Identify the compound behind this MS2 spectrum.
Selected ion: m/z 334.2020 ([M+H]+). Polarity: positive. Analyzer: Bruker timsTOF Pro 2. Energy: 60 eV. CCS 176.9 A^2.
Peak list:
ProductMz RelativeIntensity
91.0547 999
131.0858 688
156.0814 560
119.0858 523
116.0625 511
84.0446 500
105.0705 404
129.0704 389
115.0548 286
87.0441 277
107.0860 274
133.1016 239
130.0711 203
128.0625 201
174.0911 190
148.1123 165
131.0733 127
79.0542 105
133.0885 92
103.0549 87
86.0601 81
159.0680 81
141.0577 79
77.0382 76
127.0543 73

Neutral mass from [M+H]+: 334.2020 - 1.0073 = 333.1947 Da.
Of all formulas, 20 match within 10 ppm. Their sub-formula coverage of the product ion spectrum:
C20H23N5 -1.9 ppm, 85%
C19H27NO4 +2.1 ppm, 97%
C17H24FN5O -5.3 ppm, 93%
C20H28FNS +6.2 ppm, 82%
C19H28ClN3 -7.4 ppm, 83%
Most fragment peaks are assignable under C19H27NO4, so it is kept (+2.1 ppm, RDBE 7).
Diagnostic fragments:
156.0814 C11H10N+, loss of C8H18O4
131.0858 C10H11+, loss of C9H17NO4
129.0704 C10H9+, loss of C9H19NO4
119.0858 C9H11+, loss of C10H17NO4
116.0625 C9H8+, loss of C10H20NO4
115.0548 C9H7+, loss of C10H21NO4
105.0705 C8H9+, loss of C11H19NO4
91.0547 C7H7+, loss of C12H21NO4; benzyl/tropylium
84.0446 C4H6NO+, loss of C15H22O3
What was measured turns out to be Cc1ccc(C)c(C2CN(C(=O)CC3OCCCO3)C(C)CO2)c1, i.e. C19H27NO4.
